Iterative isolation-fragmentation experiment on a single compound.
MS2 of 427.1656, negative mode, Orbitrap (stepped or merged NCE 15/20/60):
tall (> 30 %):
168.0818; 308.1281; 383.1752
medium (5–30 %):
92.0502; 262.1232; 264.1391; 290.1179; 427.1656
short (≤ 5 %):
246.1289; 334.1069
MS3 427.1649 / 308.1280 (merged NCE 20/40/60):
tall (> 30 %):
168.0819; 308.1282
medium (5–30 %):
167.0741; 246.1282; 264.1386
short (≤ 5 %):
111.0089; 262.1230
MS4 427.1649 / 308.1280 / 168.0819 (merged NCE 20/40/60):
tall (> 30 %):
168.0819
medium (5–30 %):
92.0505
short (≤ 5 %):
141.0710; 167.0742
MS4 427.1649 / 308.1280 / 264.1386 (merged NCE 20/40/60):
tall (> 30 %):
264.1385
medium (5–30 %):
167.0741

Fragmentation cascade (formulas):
C26H23N2O4-, minus C7H5NO gives C19H18NO3-, minus C7H8O3 gives C12H10N-
C26H23N2O4-, minus C7H5NO gives C19H18NO3-, minus CO2 gives C18H18NO-
Precursor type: [M-H]-
Formula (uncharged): C26H24N2O4
Compound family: Organic oxygen compounds > Organooxygen compounds > Carbonyl compounds
Putative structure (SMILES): c1cc(C(=O)C2CCCC2C(=O)O)ccc1-c1ccc(NC(=O)Nc2ccccc2)cc1
